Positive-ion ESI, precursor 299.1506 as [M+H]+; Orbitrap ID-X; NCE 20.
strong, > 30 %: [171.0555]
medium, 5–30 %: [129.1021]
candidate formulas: C13H27FO2S2 (-1.1 ppm), C16H18N4O2 (+1.2 ppm), C14H23N2O3P (-4.4 ppm), C15H23ClN2O2 (-5.0 ppm); 14 CHNOPSFCl formulas within 5 ppm
formula: C16H18N4O2
fragments: 171.0555 C10H7N2O+, 129.1021 C6H13N2O+
class: Organic acids and derivatives > Carboxylic acids and derivatives > Amino acids, peptides, and analogues
smiles: O=C(NCC(=O)N1CCCC1)Nc1ccc2cnccc2c1
